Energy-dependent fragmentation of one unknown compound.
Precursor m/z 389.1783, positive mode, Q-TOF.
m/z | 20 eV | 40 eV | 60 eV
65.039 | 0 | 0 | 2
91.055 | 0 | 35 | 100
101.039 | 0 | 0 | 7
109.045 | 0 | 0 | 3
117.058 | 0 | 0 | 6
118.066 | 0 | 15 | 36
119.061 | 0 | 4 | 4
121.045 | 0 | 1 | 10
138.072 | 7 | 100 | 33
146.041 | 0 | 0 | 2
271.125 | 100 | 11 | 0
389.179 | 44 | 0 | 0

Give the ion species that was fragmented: [M+H]+
Which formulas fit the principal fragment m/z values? 271.125 C16H16FN2O+; 138.072 C8H9FN+; 121.045 C8H6F+
What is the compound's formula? C23H21FN4O
Best-matching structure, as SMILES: O=C(NCc1ccccc1)NC(Cn1cnc2ccccc21)c1ccc(F)cc1
